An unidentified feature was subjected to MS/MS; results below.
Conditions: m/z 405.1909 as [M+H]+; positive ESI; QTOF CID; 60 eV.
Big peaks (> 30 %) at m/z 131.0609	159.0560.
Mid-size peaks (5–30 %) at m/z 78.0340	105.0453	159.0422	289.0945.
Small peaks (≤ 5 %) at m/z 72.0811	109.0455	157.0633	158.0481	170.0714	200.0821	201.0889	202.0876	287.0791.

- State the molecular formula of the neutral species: C21H23F3N4O
- In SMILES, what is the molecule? c1c(CC(=O)N(CCN(C)C)Cc2ccc(C(F)(F)F)cc2)nc2ccccn12
